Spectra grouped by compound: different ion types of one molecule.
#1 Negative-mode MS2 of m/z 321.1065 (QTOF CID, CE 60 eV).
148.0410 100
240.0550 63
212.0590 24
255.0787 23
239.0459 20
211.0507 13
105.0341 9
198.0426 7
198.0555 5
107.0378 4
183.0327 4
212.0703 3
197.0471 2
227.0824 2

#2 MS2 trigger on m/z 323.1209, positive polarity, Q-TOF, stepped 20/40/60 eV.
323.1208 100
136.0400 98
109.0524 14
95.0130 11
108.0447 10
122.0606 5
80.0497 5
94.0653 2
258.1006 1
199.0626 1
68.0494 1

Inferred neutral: 322.1138 from 321.1065 as [M-H]-; 322.1136 from 323.1209 as [M+H]+
Q: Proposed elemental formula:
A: C16H16F2N2O3
Q: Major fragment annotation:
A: from the [M-H]- precursor, 255.0787 C14H11N2O3-, 240.0550 C13H8N2O3-, 239.0459 C13H7N2O3-, 212.0590 C12H8N2O2-, 211.0507 C12H7N2O2-
Q: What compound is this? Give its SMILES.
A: Cc1ccc(NC(=O)c2ccc(=O)n(C)c2)cc1OCC(F)F
Q: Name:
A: N-[3-(2,2-difluoroethoxy)-4-methylphenyl]-1-methyl-6-oxo-1,6-dihydropyridine-3-carboxamide
